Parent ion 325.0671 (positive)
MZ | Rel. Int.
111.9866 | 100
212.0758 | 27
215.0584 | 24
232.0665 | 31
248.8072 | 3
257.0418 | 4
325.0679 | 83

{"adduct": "[M+H]+", "formula": "C14H16N2O3S2", "fragments": "232.0665 C12H12N2OS+, 212.0758 C10H14NO2S+, 111.9866 C4H2NOS+", "smiles": "CCN(C(=O)c1cscn1)c1ccccc1S(=O)(=O)CC", "instrument": "Bruker timsTOF Pro 2", "collision_energy": "20 eV", "ccs": "159.9"}
